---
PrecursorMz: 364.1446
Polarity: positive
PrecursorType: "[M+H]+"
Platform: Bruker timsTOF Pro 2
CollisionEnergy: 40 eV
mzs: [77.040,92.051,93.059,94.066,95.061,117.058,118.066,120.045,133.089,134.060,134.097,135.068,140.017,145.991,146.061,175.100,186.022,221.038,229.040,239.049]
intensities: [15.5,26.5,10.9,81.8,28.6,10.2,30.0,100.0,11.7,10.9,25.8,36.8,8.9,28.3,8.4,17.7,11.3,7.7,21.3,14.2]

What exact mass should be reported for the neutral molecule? 363.1365. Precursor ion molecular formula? C16H22N5O3S+. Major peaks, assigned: 120.045 C7H6NO+, 118.066 C8H8N+, 94.066 C6H8N+. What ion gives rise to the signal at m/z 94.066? C6H8N+. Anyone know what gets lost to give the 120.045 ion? C9H16N4O2S. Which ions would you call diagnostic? 77.040 = phenyl. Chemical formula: C16H21N5O3S. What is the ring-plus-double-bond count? 9. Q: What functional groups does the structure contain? amide, benzene ring. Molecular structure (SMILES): CC(C)N(C(=O)CS(=O)(=O)Cc1nnnn1C1CC1)c1ccccc1. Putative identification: 2-[(1-cyclopropyl-1H-1,2,3,4-tetrazol-5-yl)methanesulfonyl]-N-phenyl-N-(propan-2-yl)acetamide.
